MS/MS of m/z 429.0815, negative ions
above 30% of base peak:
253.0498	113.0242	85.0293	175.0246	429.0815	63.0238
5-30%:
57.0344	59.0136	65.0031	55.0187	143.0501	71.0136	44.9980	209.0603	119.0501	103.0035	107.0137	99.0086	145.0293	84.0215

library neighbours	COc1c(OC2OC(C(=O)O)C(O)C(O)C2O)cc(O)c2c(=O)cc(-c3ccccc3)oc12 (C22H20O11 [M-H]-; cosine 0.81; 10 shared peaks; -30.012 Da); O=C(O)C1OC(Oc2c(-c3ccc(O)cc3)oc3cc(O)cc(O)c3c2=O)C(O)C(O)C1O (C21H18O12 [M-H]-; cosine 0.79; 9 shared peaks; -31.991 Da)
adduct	[M-H]-
formula	C21H18O10
np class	Shikimates and Phenylpropanoids; Flavonoids; Flavones
smiles	O=C(O)C1OC(Oc2cc(O)c3c(=O)cc(-c4ccccc4)oc3c2)C(O)C(O)C1O
name	Chrysin 7-glucuronide
reported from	Scutellaria comosa, Scutellaria schachristanica, Scutellaria scandens, Scutellaria ramosissima and others
instrument	Orbitrap ID-X, MSn scans merged into one pseudo-MS2
collision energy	stepped or merged NCE 15/20/40/60
